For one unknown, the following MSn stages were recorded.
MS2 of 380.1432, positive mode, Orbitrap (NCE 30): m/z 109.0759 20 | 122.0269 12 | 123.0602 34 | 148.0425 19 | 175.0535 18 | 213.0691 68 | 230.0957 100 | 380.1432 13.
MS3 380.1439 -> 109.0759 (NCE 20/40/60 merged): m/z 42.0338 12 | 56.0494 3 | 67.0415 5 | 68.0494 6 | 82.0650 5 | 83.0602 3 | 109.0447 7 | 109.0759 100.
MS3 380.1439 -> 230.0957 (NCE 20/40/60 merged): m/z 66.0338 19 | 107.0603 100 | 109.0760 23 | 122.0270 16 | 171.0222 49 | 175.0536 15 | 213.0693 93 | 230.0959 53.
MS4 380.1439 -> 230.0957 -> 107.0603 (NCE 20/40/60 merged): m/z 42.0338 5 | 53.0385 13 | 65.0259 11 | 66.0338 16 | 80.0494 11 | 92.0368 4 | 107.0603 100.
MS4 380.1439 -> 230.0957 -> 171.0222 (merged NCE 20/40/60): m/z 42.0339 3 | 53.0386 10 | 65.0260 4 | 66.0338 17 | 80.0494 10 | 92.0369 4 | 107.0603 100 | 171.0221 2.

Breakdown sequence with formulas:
C18H23FN3O3S+ -(C12H14FNO3S)-> C6H9N2+
C18H23FN3O3S+ -(C9H7FO)-> C9H16N3O2S+ -(C3H9NO2S)-> C6H7N2+
C18H23FN3O3S+ -(C9H7FO)-> C9H16N3O2S+ -(C3H9N)-> C6H7N2O2S+
adduct: [M+H]+
formula: C18H22FN3O3S
smiles: Cn1cc(C2CS(=O)(=O)CCCN2C(=O)CCc2ccccc2F)cn1
name: 4-[3-(2-fluorophenyl)propanoyl]-3-(1-methyl-1H-pyrazol-4-yl)-1lambda6,4-thiazepane-1,1-dione
